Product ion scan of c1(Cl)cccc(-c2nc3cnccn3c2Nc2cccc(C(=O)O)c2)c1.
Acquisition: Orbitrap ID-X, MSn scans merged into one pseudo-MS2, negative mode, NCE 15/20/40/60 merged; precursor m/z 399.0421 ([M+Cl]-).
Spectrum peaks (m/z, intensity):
242.036 5, 243.044 100 (C12H8ClN4-), 283.099 5 (C18H11N4-), 319.075 8 (C18H12ClN4-), 363.065 74 (C19H12ClN4O2-)
